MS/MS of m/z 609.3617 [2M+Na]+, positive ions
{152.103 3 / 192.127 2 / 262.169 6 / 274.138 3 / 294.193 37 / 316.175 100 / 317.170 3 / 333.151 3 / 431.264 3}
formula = C14H23N5O2
smiles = COC1(C)CCCN(C(=O)NCc2nc(C3CC3)n[nH]2)C1
instrument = Bruker timsTOF Pro 2
collision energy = 20/40/60 eV combined
ccs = 237.2
